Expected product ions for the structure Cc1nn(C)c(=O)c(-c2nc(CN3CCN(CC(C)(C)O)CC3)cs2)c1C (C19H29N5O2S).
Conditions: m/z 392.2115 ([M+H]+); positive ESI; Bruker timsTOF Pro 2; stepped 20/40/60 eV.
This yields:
97.077, 5 <C5H9N2+> / 140.131, 5 <C8H16N2+> / 164.083, 42 / 203.028, 2 <C10H7N2OS+> / 206.075, 7 <C10H12N3S+> / 234.071, 71 <C11H12N3OS+> / 374.202, 16 <C19H28N5OS+> / 392.213, 100 <C19H30N5O2S+>
Collision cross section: 189.6
